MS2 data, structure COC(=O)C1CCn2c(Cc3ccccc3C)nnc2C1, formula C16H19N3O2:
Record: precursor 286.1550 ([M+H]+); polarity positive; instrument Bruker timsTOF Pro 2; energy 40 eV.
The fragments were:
77.0389 (33, C6H5+), 105.0705 (167, C8H9+), 106.0654 (47), 134.0717 (999, C7H8N3+), 162.0666 (21, C8H8N3O+), 194.0932 (113, C9H12N3O2+), 226.1347 (437, C14H16N3+), 286.1554 (700, C16H20N3O2+)
CCS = 166.1
